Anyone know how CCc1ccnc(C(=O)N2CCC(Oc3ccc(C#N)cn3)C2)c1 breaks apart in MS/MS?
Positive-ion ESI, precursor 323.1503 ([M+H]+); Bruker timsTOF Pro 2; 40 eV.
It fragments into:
77.039 44 C6H5+
79.055 60
106.066 999 C7H8N+
121.041 43 C6H5N2O+
124.076 77
134.061 51 C8H8NO+
203.118 24 C12H15N2O+
